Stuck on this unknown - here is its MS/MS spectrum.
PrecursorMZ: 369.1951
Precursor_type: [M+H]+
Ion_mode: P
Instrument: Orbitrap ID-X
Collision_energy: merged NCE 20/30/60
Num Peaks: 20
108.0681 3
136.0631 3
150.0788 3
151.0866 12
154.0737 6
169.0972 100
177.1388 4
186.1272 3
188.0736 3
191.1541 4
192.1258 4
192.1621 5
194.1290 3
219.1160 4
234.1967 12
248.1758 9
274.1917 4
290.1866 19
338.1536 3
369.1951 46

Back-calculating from [M+H]+, 369.1951 - 1.0073 yields a neutral mass of 368.1878 Da.
26 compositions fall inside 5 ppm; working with C17H28N4O3S (-1.1 ppm; RDBE 6).
Reading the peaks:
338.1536 C16H24N3O3S+, loss of methylamine (CH5N)
290.1866 C16H24N3O2+, loss of CH5NOS
274.1917 C16H24N3O+, loss of CH5NO2S
248.1758 C14H22N3O+, loss of C3H7NO2S
234.1967 C14H24N3+, loss of C3H5NO3S
219.1160 C9H19N2O2S+, loss of C8H10N2O
194.1290 C10H16N3O+, loss of C7H13NO2S
192.1258 C11H16N2O+, loss of C6H13N2O2S
151.0866 C8H11N2O+, loss of C9H18N2O2S
Structure: CN=S1(=O)CCC2(CC1)CN(C(=O)c1nc[nH]c1C(C)(C)C)CCO2 (C17H28N4O3S).
